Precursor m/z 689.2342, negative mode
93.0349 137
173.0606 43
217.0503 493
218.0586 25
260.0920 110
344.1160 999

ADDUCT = [2M-H]-
FORMULA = C18H19NO6
FRAGMENTS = 344.1160 C18H18NO6-; 260.0920 C14H14NO4-; 217.0503 C12H9O4-; 173.0606 C11H9O2-; 93.0349 C6H5O-
SMILES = O=C(O)CC1CN(C(=O)c2occc2COc2ccccc2)CCO1
NAME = 2-{4-[3-(phenoxymethyl)furan-2-carbonyl]morpholin-2-yl}acetic acid
INSTRUMENT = Bruker timsTOF Pro 2
COLLISION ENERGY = 40 eV
CCS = 251.4
